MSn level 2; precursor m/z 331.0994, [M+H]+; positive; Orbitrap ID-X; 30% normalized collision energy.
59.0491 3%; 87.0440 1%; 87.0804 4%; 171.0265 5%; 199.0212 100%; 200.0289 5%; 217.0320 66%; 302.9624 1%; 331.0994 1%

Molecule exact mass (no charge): 330.0926
Formula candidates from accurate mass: C18H18O4S (-1.4 ppm), C16H12F2N4O2 (-2.1 ppm), C12H21Cl2FN2O3 (+2.4 ppm), C8H20Cl2N8S (+3.8 ppm); 41 CHNOPSFCl formulas within 5 ppm
What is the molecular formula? C18H18O4S
Annotate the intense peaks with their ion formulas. 217.0320 C12H9O2S+, 200.0289 C12H8OS+, 199.0212 C12H7OS+, 171.0265 C11H7S+, 87.0804 C5H11O+, 59.0491 C3H7O+
Top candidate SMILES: CCOC(=O)C(C)(C)Oc1cccc2c3ccccc3[s+]([O-])c12
